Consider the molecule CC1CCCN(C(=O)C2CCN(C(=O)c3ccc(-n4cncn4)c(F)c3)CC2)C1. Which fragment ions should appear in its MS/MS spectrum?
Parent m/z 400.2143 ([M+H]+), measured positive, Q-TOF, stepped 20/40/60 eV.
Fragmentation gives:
strong (>30%): 190.0421 [C9H5FN3O+] 400.2155 [C21H27FN5O2+] | medium (5-30%): 100.1128 [C6H14N+] 108.0252 [C6H3FN+] 163.0373 273.1155 [C14H14FN4O+] | weak (<5%): 136.0216 [C7H3FNO+] 164.0461 301.1100 [C15H14FN4O2+]
